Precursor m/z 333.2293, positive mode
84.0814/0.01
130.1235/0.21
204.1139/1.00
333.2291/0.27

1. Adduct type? [M+H]+
2. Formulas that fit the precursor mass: C18H28N4O2 (+2.4 ppm), C17H33ClN2O2 (-3.1 ppm), C18H36OS2 (+3.8 ppm); 15 CHNOPSFCl formulas within 10 ppm
3. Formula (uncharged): C18H28N4O2
4. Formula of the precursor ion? C18H29N4O2+
5. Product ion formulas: 204.1139 C11H14N3O+; 130.1235 C7H16NO+
6. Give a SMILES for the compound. C1CCC(OCC)CN1C(=O)Nc1cccnc1N1CCCCC1
7. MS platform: Bruker timsTOF Pro 2
8. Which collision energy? 20 eV
9. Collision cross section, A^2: 178.3
